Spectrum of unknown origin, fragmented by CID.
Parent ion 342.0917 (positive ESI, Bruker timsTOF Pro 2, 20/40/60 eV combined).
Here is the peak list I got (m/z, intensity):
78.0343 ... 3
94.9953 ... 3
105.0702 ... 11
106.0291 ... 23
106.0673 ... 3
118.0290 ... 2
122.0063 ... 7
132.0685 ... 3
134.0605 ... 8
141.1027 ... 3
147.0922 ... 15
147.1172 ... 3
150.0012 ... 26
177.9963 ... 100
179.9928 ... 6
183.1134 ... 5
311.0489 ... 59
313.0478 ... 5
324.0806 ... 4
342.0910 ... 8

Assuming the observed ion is [M+H]+, M is 342.0917 - 1.0073 = 341.0844 Da.
Got 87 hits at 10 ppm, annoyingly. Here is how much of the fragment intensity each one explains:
C14H16FN3O4S -0.4 ppm, 73%
C15H20NO4PS -1.9 ppm, 64%
C11H14F3N3O6 +2.8 ppm, 91%
C17H15N3O3S +3.0 ppm, 95%
C7H19ClF2N5O4P +3.8 ppm, 72%
Looks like C17H15N3O3S is the answer: fragments fit, +3.0 ppm, RDBE 12.
Which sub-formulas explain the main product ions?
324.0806 C17H14N3O2S+, loss of water (H2O)
311.0489 C16H11N2O3S+, loss of methylamine (CH5N)
177.9963 C8H4NO2S+, loss of C9H12N2O
150.0012 C7H4NOS+, loss of C10H12N2O2
147.0922 C9H11N2+, loss of C8H5NO3S
134.0605 C8H8NO+, loss of C9H8N2O2S
122.0063 C6H4NS+, loss of C11H12N2O3
The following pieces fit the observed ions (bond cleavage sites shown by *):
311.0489 *C(=O)c1ccc(C)c(NC(=O)c2csc(-c3ccoc3)n2)c1
177.9963 *C(=O)c1csc(-c2ccoc2)n1
150.0012 *c1csc(-c2ccoc2)n1
The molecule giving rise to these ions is c1(C)ccc(C(=O)NC)cc1NC(=O)c1csc(-c2ccoc2)n1 (C17H15N3O3S).
